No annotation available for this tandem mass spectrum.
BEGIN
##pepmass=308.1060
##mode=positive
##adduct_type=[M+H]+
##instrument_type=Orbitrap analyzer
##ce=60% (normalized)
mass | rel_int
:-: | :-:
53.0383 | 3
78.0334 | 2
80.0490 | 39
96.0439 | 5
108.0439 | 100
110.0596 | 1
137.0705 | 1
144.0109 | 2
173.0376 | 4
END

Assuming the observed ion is [M+H]+, M is 308.1060 - 1.0073 = 307.0987 Da.
26 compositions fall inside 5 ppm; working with C14H17N3O3S (-1.1 ppm; RDBE 8).
Given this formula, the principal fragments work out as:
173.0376 C6H9N2O2S+, loss of C8H9NO
108.0439 C6H6NO+, loss of C8H12N2O2S
96.0439 C5H6NO+, loss of C9H12N2O2S
80.0490 C5H6N+, loss of C9H12N2O3S
Hit: N-[(2-ETHOXYPYRIDIN-3-YL)METHYL]-N-METHYLPYRIDINE-3-SULFONAMIDE, C14H17N3O3S, CCOc1ncccc1CN(C)S(=O)(=O)c1cccnc1
